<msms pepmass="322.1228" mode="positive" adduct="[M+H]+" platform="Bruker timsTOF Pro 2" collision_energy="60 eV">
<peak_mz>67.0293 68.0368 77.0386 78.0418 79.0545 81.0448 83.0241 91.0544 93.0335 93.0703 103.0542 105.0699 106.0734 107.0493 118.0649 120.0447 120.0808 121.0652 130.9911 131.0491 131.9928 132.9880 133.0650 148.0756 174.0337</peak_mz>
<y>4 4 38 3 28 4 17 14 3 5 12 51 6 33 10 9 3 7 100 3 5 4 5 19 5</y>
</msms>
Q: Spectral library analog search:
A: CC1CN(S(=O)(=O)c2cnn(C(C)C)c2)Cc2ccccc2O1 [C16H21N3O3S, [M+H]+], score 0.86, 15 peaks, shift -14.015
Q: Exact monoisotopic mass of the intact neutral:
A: 321.1147
Q: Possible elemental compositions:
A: C10H22F3N3OS2 (-0.4 ppm), C15H19N3O3S (+2.5 ppm), C11H18F2N5O2P (-3.4 ppm), C10H17F2N7OS (-8.8 ppm), C15H16FN3O4 (+9.5 ppm); 52 CHNOPSFCl formulas within 10 ppm
Q: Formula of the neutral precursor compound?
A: C15H19N3O3S
Q: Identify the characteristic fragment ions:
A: 91.0544 = benzyl/tropylium, 77.0386 = phenyl
Q: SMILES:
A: CC(C)n1cc(S(=O)(=O)N2CCOc3ccccc3C2)cn1
Q: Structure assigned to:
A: 4-{[1-(propan-2-yl)-1H-pyrazol-4-yl]sulfonyl}-2,3,4,5-tetrahydro-1,4-benzoxazepine
